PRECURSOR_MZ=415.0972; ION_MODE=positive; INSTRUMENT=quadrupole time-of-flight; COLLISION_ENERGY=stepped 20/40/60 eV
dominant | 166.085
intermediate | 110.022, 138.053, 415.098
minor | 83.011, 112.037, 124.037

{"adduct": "[M+H]+", "formula": "C15H21F3N2O4S2", "rdbe": "5", "smiles": "c1(S(C)(=O)=O)cc(S(C)(=O)=O)ccc1NC1CCCN(CC(F)(F)F)C1", "name": "N-(2,4-dimethanesulfonylphenyl)-1-(2,2,2-trifluoroethyl)piperidin-3-amine"}
